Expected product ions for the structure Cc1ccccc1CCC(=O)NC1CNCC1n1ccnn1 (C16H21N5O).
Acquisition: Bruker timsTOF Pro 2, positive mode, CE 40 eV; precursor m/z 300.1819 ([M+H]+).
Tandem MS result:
68.050 : 49 <C4H6N+>,
83.061 : 39 <C4H7N2+>,
85.077 : 40 <C4H9N2+>,
97.077 : 9 <C5H9N2+>,
105.070 : 100 <C8H9+>,
119.086 : 57 <C9H11+>,
126.103 : 23,
154.109 : 13 <C6H12N5+>
